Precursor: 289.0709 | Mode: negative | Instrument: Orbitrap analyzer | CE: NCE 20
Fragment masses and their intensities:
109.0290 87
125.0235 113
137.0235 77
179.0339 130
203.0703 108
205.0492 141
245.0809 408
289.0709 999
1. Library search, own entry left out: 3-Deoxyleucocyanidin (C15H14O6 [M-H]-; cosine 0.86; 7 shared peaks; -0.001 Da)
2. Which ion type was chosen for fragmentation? [M-H]-
3. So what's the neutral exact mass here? 290.0790
4. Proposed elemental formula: C15H14O6
5. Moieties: phenol, alcohol, benzene ring
6. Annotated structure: Oc1cc(O)c2c(c1)OC(c1ccc(O)c(O)c1)C(O)C2
